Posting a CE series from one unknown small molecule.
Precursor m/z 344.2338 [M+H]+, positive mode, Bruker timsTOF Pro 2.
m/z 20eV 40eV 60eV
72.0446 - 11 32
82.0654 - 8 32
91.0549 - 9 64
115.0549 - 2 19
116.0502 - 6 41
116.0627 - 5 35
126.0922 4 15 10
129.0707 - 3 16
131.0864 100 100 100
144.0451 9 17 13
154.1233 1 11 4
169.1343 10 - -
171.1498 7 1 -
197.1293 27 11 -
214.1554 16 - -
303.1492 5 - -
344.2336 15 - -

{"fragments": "214.1554 C10H20N3O2+, 197.1293 C10H17N2O2+, 169.1343 C9H17N2O+, 154.1233 C9H16NO+, 144.0451 C9H6NO+, 131.0864 C10H11+, 129.0707 C10H9+, 126.0922 C7H12NO+", "formula": "C20H29N3O2", "smiles": "C1CC(CC(=O)N(C)C)CCN1C(=O)NCc1ccc2c(c1)CCC2", "name": "N-[(2,3-dihydro-1H-inden-5-yl)methyl]-4-[(dimethylcarbamoyl)methyl]piperidine-1-carboxamide"}
